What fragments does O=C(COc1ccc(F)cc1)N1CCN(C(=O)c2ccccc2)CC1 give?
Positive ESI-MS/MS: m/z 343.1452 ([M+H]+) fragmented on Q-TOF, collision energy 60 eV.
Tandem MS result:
68.050; 2
75.023; 2
77.039; 100
95.030; 12
97.046; 3
105.034; 56
